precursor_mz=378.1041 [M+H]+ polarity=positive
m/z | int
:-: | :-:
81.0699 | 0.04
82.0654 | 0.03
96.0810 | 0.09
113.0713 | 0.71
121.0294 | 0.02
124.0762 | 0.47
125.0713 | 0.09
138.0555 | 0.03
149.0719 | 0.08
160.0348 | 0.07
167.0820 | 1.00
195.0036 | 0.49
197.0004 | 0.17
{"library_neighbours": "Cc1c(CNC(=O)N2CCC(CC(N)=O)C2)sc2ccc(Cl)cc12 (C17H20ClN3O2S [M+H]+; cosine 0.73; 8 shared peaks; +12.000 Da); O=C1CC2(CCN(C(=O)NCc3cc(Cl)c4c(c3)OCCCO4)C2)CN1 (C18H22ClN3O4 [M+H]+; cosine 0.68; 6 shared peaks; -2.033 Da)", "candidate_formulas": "C18H20ClN3O2S (+0.9 ppm), C13H15ClF3N7O (-2.8 ppm), C13H26ClFNO4PS (-6.5 ppm), C12H19N5O7S (-9.8 ppm); 127 CHNOPSFCl formulas within 10 ppm", "formula": "C18H20ClN3O2S", "precursor_ion": "C18H21ClN3O2S+", "fragments": "195.0036 C10H8ClS+, 167.0820 C8H11N2O2+, 113.0713 C5H9N2O+", "smiles": "c12ccc(Cl)cc1c(C)c(CNC(=O)N1CCC3(CNC(=O)C3)C1)s2", "instrument": "Bruker timsTOF Pro 2", "collision_energy": "40 eV", "ccs": "196.1"}
